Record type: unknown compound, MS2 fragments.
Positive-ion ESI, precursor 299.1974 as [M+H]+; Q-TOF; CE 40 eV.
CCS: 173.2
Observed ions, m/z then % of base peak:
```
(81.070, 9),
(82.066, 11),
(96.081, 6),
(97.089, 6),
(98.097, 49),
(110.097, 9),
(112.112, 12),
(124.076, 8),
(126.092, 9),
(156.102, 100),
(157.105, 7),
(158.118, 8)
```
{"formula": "C15H26N2O4", "name": "methyl (3S,4S)-1-[(1-cyclopropyl-2-methoxyethyl)carbamoyl]-3,4-dimethylpyrrolidine-3-carboxylate", "smiles": "COCC(NC(=O)N1CC(C)C(C)(C(=O)OC)C1)C1CC1"}
